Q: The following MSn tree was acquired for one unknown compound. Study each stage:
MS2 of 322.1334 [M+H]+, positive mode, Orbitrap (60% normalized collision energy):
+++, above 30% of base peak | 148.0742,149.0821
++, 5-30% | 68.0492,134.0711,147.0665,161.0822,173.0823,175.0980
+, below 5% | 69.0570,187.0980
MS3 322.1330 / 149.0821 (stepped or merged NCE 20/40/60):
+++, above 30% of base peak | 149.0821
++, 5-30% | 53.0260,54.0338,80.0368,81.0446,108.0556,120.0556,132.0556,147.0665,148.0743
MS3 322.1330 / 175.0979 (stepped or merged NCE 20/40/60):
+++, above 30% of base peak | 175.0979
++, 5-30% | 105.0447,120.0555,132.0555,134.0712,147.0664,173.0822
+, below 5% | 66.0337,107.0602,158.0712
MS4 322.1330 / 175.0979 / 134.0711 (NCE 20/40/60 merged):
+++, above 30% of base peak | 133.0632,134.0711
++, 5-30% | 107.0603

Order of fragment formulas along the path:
C14H20N5O2S+, minus C7H11NO2S gives C7H9N4+
C14H20N5O2S+, minus C5H9NO2S gives C9H11N4+, minus C2H3N gives C7H8N3+
{"formula": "C14H19N5O2S", "smiles": "Cc1cc2c(N3CCN(S(=O)(=O)C4CC4)CC3)nccn2n1"}
